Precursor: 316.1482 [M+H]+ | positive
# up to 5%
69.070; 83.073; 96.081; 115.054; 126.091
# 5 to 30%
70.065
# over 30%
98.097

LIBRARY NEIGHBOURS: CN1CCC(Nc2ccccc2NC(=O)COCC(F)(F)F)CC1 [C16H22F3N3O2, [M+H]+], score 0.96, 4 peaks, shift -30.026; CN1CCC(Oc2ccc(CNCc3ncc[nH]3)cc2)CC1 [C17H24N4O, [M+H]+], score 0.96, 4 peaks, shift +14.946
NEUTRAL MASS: 315.1405
FORMULA: C17H21N3OS
FRAGMENTS: 98.097 C6H12N+, 70.065 C4H8N+
SMILES: Cc1nc(NC(=O)CN2CCCCC2)sc1-c1ccccc1
INSTRUMENT: Bruker timsTOF Pro 2
COLLISION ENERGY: 60 eV
CCS: 180.6
